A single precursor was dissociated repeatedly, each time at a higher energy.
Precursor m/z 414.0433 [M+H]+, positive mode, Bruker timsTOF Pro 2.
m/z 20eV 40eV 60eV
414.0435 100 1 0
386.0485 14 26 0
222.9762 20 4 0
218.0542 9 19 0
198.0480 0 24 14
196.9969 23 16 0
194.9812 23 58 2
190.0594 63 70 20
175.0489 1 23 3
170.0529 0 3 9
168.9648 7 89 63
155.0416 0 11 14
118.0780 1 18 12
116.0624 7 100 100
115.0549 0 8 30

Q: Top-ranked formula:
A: C17H15BrF3N3O
Q: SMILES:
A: O=C(N1CCc2[nH]nc(C(F)(F)F)c2C1)C1(c2ccc(Br)cc2)CC1
